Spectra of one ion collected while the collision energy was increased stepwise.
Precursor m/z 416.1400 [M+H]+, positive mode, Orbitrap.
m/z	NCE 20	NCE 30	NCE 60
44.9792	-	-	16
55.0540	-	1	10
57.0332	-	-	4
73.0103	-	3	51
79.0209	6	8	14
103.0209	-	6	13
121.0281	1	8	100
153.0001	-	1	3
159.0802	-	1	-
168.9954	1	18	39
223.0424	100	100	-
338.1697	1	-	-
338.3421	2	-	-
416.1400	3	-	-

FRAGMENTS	223.0424 C11H11O3S+; 168.9954 C7H5O3S+; 103.0209 C4H7OS+; 79.0209 C2H7OS+; 73.0103 C3H5S+; 44.9792 CHS+
FORMULA	C19H21N5O4S
SMILES	N#Cc1c(N2CCOCC2)n[nH]c1NC(=O)c1ccc(S(=O)(=O)CC2CC2)cc1
